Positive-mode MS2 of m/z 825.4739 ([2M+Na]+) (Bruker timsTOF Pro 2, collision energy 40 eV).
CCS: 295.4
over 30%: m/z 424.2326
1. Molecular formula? C21H31N5O3
2. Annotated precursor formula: C42H62N10NaO6+
3. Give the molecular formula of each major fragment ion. 424.2326 C21H31N5NaO3+
